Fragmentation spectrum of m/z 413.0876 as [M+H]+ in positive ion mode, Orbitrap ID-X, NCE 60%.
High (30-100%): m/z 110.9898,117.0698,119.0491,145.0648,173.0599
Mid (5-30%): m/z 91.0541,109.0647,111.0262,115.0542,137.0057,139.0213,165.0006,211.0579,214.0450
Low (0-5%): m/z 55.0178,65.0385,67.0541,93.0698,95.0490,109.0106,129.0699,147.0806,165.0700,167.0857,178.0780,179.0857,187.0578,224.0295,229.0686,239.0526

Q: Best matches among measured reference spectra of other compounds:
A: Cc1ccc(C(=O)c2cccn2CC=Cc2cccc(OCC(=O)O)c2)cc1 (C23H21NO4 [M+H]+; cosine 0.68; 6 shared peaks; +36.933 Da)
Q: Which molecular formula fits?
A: C22H20O4S2
Q: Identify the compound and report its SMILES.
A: Cc1ccc(C(=O)C(CC(=O)c2ccsc2)S(=O)(=O)c2ccc(C)cc2)cc1
Q: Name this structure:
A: 1-(4-methylphenyl)-2-[(4-methylphenyl)sulfonyl]-4-(3-thienyl)-1,4-butanedione
